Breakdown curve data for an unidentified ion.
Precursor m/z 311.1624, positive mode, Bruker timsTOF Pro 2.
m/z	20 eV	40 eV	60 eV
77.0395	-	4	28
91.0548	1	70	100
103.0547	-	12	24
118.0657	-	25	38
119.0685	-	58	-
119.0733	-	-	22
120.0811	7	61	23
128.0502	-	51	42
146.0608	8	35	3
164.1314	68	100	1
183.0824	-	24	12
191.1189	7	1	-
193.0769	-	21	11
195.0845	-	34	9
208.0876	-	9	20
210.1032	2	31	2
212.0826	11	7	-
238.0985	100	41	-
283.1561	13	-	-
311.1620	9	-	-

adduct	[M+H]+
formula	C16H18N6O
smiles	CN(C)CCc1ccc(NC(=O)c2cccn3nnnc23)cc1
